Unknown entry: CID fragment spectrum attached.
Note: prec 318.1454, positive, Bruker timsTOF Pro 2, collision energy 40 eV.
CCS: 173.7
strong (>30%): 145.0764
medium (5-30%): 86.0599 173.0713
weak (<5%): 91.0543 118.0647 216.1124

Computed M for [M+H]+: 318.1454 - 1.0073 = 317.1381
Accurate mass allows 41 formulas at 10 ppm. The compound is C16H19N3O4 (+1.8 ppm, 9 rings plus double bonds).
Subformula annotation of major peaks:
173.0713 C10H9N2O+, loss of C6H11NO3
145.0764 C9H9N2+, loss of C7H11NO4
86.0599 C4H8NO+, loss of C12H12N2O3
Rough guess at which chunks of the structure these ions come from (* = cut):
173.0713 *C(=O)Cc1nn(C)c2ccccc12
145.0764 *Cc1nn(C)c2ccccc12
86.0599 *C1COCCN1*
The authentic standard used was 2-{4-[2-(1-methyl-1H-indazol-3-yl)acetyl]morpholin-3-yl}acetic acid, C16H19N3O4, SMILES Cn1nc(CC(=O)N2CCOCC2CC(=O)O)c2ccccc21.
